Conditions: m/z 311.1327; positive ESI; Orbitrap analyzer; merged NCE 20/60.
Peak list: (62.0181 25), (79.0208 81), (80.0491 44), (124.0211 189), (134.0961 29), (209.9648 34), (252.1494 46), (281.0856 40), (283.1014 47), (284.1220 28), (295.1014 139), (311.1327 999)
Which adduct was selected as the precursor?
[M+H]+
How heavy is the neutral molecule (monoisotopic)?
310.1252
Precursor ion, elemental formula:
C17H19N4S+
Top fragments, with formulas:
295.1014 C16H15N4S+; 283.1014 C15H15N4S+; 281.0856 C15H13N4S+
Note: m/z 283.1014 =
C15H15N4S+
Observed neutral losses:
C2H4 (ethylene) to 283.1014
Candidate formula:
C17H18N4S
How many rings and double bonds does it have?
11
Predicted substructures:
aniline nitrogen, benzene ring, thiazole, pyrimidine
Molecular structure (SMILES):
c12ccccc1sc(Nc1nc(CC)c3c(n1)CCCC3)n2
